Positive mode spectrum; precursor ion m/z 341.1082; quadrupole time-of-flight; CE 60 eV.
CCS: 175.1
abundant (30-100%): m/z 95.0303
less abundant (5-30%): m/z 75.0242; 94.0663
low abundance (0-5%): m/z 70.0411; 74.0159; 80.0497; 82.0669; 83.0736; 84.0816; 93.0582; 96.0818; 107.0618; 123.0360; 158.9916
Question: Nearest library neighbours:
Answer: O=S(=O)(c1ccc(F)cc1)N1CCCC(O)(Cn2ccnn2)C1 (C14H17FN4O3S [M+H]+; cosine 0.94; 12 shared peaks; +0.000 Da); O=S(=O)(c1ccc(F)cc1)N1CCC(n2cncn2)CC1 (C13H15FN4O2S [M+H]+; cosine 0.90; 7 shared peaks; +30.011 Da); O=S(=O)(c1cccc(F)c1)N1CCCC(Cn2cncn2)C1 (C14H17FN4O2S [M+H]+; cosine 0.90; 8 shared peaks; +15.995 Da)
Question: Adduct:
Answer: [M+H]+
Question: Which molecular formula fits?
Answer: C14H17FN4O3S
Question: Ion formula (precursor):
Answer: C14H18FN4O3S+
Question: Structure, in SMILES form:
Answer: O=S(=O)(c1cccc(F)c1)N1CCCC(O)(Cn2ccnn2)C1
